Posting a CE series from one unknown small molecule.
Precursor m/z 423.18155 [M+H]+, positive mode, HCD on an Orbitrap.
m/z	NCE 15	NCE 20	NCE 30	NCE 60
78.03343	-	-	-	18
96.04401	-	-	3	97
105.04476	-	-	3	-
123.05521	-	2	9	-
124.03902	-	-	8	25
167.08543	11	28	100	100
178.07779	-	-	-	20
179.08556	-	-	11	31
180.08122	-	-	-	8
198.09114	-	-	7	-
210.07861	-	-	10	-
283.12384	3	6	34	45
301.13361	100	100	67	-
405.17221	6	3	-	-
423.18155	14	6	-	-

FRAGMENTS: 301.13361 C20H17N2O+, 283.12384 C20H15N2+, 179.08556 C14H11+, 178.07779 C14H10+, 78.03343 C5H4N+
FORMULA: C26H22N4O2
SMILES: O=C(NC(c1ccccc1)C(NC(=O)c1ccccn1)c1ccccc1)c1ccccn1
